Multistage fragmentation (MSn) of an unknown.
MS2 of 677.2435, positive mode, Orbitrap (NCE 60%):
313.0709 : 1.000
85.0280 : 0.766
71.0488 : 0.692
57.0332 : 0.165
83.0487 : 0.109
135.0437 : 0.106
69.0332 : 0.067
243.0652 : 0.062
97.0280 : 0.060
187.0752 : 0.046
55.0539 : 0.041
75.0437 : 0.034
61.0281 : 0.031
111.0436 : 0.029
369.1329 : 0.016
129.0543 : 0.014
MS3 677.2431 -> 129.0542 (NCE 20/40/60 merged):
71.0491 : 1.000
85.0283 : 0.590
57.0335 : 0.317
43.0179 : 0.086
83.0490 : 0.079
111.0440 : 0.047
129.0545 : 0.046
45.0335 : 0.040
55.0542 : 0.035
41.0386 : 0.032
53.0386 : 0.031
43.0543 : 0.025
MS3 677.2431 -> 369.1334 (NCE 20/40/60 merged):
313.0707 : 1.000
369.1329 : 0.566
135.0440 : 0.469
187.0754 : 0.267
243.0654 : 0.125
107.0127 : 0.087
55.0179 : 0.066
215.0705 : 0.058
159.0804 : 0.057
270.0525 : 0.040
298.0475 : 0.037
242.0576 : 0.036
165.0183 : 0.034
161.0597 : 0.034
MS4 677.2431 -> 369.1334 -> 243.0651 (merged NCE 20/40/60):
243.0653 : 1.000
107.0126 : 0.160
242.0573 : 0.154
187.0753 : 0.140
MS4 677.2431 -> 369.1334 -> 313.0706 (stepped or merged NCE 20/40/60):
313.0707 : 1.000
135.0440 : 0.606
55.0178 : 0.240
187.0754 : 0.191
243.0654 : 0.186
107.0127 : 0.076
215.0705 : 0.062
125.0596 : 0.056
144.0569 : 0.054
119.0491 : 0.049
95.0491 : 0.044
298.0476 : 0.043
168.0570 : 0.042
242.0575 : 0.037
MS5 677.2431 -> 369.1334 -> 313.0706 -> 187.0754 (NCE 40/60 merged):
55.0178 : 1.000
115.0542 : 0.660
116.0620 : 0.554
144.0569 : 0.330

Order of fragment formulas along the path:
C33H41O15+ -(C27H32O12)-> C6H9O3+
C33H41O15+ -(C12H20O9)-> C21H21O6+ -(C7H10O2)-> C14H11O4+
C33H41O15+ -(C12H20O9)-> C21H21O6+ -(C4H8)-> C17H13O6+
1. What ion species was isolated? [M+H]+
2. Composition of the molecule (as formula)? C33H40O15
3. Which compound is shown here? Sagittatoside A
4. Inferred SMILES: COc1ccc(-c2oc3c(CC=C(C)C)c(O)cc(O)c3c(=O)c2OC2OC(C)C(O)C(O)C2OC2OC(CO)C(O)C(O)C2O)cc1
5. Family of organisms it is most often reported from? Berberidaceae
